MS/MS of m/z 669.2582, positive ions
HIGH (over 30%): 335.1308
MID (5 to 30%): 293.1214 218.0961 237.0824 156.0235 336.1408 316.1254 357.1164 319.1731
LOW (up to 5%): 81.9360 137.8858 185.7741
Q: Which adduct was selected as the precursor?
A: [2M+H]+
Q: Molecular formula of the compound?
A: C16H16F2N4O2
Q: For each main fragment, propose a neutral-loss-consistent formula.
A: 293.1214 C14H15F2N4O+
Q: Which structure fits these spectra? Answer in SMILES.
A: Cc1nnc(C23CCC2CCN3C(=O)c2ccc(C(F)F)nc2)o1
Q: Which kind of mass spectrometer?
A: Bruker timsTOF Pro 2
Q: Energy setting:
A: 20/40/60 eV combined
Q: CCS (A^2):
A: 238.8
